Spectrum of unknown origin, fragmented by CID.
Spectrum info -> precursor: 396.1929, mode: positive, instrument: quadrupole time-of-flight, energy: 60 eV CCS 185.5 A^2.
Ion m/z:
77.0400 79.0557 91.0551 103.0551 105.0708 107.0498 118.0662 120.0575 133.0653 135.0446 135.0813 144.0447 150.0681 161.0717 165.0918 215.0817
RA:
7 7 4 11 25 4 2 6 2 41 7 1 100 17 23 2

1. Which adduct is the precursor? [M+H]+
2. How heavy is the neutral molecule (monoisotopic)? 395.1845
3. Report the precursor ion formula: C22H26N3O4+
4. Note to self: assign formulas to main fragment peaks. 165.0918 C10H13O2+, 135.0446 C8H7O2+, 105.0708 C8H9+
5. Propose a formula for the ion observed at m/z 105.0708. C8H9+
6. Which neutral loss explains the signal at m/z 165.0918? C12H13N3O2
7. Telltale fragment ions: 91.0551 = benzyl/tropylium; 77.0400 = phenyl
8. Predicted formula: C22H25N3O4
9. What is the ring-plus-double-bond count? 12
10. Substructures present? amide, methoxy, benzene ring, pyrimidine
11. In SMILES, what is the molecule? COc1ccc(OC)c(C(C)NC(=O)CCn2cnc3c(C)cccc3c2=O)c1
12. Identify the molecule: N-[1-(2,5-dimethoxyphenyl)ethyl]-3-(8-methyl-4-oxo-3,4-dihydroquinazolin-3-yl)propanamide
